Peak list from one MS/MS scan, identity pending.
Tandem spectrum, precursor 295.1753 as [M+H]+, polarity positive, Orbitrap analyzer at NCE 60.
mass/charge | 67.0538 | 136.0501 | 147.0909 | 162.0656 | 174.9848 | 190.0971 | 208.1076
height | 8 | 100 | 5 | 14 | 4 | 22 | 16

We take [M+H]+, so the intact neutral weighs 295.1753 - 1.0073 = 294.1680 Da.
5 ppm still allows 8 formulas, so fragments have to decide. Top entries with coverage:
C8H23N8O2P -0.5 ppm, 30%
C9H23ClN8O -1.1 ppm, 27%
C14H25ClF2N2 +2.0 ppm, 5%
C12H24F2N4S -3.2 ppm, 14%
C14H22N4O3 -4.0 ppm, 97%
C14H22N4O3 accounts for the largest share of fragment intensity and is selected (-4.0 ppm, RDBE 6).
Fragment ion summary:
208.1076 C10H14N3O2+, loss of C4H9NO
190.0971 C10H12N3O+, loss of C4H11NO2
162.0656 C8H8N3O+, loss of C6H15NO2
147.0909 C9H11N2+, loss of C5H12N2O3
136.0501 C6H6N3O+, loss of C8H17NO2
67.0538 C5H7+, loss of C9H16N4O3
Interpreted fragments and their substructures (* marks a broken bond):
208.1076 *C(=O)Nc1cc(C2CCCOC2)nn1C
162.0656 *Nc1cc(C2CCCOC2)nn1*
Here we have N-[1-methyl-3-(oxan-3-yl)-1H-pyrazol-5-yl]-1,2-oxazinane-2-carboxamide, C14H22N4O3, whose SMILES is Cn1nc(C2CCCOC2)cc1NC(=O)N1CCCCO1.
